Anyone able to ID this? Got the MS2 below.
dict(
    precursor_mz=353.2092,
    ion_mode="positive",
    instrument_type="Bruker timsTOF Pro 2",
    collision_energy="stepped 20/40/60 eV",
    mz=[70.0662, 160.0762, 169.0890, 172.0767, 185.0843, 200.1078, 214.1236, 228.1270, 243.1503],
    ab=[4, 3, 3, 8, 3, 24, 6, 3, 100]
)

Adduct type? [M+H]+
Which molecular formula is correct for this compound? C19H24N6O
Groups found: methoxy, tertiary amine, benzene ring, indole, piperidine
Structure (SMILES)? c1(C2CCN(Cc3nnnn3C3CC3)CC2)c[nH]c2ccc(OC)cc12
Proposed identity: 3-{1-[(1-cyclopropyl-1H-1,2,3,4-tetrazol-5-yl)methyl]piperidin-4-yl}-5-methoxy-1H-indole
